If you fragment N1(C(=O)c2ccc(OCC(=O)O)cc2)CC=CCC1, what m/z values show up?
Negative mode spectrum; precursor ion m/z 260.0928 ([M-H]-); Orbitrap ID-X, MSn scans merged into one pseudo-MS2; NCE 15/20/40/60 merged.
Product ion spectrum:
41.998;26[CNO-] 92.027;18[C6H4O-] 93.035;4[C6H5O-] 118.030;7[C7H4NO-] 120.022;4[C7H4O2-] 148.040;45[C8H6NO2-] 202.087;100[C12H12NO2-] 216.103;3[C13H14NO2-] 260.093;6[C14H14NO4-]
